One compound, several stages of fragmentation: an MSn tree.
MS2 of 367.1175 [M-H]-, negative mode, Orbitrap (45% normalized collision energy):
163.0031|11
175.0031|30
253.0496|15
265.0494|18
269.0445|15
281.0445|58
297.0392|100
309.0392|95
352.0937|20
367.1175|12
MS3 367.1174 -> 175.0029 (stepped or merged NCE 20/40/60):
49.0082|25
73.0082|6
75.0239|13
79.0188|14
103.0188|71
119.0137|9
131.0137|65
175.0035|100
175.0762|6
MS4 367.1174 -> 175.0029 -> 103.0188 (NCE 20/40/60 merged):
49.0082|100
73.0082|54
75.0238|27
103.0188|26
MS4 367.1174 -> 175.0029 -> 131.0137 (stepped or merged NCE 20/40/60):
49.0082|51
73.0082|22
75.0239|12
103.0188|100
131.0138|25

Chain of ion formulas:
C21H19O6- -(C12H16O2)-> C9H3O4- -(CO2)-> C8H3O2-
Provide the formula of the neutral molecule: C21H20O6
NPClassifier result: Shikimates and Phenylpropanoids / Flavonoids / Flavonols
What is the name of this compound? Icaritin
Candidate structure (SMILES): c1cc(-c2oc3c(CC=C(C)C)c(O)cc(O)c3c(=O)c2O)ccc1OC
